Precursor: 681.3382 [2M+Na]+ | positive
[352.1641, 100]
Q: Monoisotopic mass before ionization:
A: 329.1739
Q: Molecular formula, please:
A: C18H23N3O3
Q: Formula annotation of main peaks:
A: 352.1641 C18H23N3NaO3+
Q: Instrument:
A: Bruker timsTOF Pro 2
Q: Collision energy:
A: 20 eV
Q: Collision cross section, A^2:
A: 256.6
